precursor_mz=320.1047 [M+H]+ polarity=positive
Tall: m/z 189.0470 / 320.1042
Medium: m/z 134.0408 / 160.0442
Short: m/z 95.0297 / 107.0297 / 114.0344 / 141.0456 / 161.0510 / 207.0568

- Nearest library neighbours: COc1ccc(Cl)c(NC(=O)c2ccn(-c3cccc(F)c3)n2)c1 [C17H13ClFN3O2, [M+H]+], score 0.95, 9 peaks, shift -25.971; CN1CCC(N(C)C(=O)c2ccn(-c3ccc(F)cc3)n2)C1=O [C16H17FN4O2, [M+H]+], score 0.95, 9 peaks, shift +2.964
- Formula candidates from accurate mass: C7H16ClF2N7O3 (+0.9 ppm), C15H14FN3O4 (+1.8 ppm), C8H22N3O6PS (+2.3 ppm), C10H20F2NO6P (-6.9 ppm); 60 CHNOPSFCl formulas within 10 ppm
- Proposed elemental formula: C15H14FN3O4
- Best-matching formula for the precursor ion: C15H15FN3O4+
- Top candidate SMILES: C1N(C(=O)c2ccn(-c3ccc(F)cc3)n2)CCC1(O)C(=O)O
- State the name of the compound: 1-[1-(4-fluorophenyl)-1H-pyrazole-3-carbonyl]-3-hydroxypyrrolidine-3-carboxylic acid
- MS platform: Bruker timsTOF Pro 2
- Collision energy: stepped 20/40/60 eV
- CCS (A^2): 173.4
